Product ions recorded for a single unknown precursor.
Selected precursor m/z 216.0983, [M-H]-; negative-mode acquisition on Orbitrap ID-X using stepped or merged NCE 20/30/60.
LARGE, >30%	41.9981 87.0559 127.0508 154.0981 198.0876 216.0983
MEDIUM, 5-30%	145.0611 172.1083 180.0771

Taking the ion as [M-H]-, the neutral mass is 216.0983 + 1.0073 = 217.1056 Da.
How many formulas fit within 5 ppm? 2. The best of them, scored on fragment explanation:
C8H15N3O4 -3.1 ppm, 96%
C9H16FN3S +3.1 ppm, 0%
The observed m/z 154.0981 matches C7H12N3O-, which is contained in C8H15N3O4 and absent from C9H16FN3S.
Since C8H15N3O4 explains more fragment intensity than any rival, it was chosen (-3.1 ppm, RDBE 3).
MS2 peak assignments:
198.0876 C8H12N3O3-, loss of water (H2O)
180.0771 C8H10N3O2-, loss of two waters (H4O2)
172.1083 C7H14N3O2-, loss of carbon dioxide (CO2)
154.0981 C7H12N3O-, loss of CH2O3
127.0508 C5H7N2O2-, loss of C3H7NO2
87.0559 C3H7N2O-, loss of pyroglutamic acid (C5H7NO3)
41.9981 CNO-, loss of C7H14N2O3; cyanate
Parts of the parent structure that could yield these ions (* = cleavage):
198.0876 *C(=O)C(CCC(N)=O)NC(=O)C(C)N
172.1083 *C(CCC(N)=O)NC(=O)C(C)N
87.0559 *NC(=O)C(C)N
Into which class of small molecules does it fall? Amino acids, peptides, and analogues
The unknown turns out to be l-Alanyl-l-glutamine; its formula is C8H15N3O4 and its SMILES is C(=O)(O)C(CCC(N)=O)NC(=O)C(C)N.
